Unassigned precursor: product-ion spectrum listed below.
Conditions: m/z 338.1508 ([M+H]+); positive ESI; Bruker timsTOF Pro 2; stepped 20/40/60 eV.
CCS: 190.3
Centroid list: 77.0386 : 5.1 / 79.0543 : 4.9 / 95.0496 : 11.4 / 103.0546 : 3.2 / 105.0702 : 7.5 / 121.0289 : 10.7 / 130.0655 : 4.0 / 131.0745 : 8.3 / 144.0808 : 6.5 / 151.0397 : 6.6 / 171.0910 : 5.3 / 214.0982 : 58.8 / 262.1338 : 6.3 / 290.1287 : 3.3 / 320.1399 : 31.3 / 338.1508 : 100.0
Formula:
C19H19N3O3
Structure, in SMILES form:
c12coc(C(=O)Nc3cc(-c4cc(C)cc(C)c4)n[nH]3)c1CCOC2
